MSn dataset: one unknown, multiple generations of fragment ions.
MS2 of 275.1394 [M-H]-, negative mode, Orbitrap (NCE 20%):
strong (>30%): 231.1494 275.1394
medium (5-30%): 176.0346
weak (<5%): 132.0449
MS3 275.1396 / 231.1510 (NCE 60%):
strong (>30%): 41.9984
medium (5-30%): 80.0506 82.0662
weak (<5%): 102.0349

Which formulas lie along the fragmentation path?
C15H19N2O3-, minus CO2 gives C14H19N2O-
Question: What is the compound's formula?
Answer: C15H20N2O3
Question: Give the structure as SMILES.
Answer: CC1(C)CCCN1C(=O)NCc1cccc(C(=O)O)c1
